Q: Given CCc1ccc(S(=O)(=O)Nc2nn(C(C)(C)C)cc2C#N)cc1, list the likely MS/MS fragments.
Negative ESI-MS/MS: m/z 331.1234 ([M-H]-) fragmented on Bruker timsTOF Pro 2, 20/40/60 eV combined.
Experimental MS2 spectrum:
331.124	1000 "C16H19N4O2S-"
275.061	277 "C12H11N4O2S-"
169.033	241 "C8H9O2S-"
210.091	140
195.067	92
273.045	55 "C12H9N4O2S-"
90.010	45 "C4N3-"
106.028	43
209.083	42
167.062	40
105.071	34 "C8H9-"
274.053	33 "C12H10N4O2S-"
CCS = 182.3
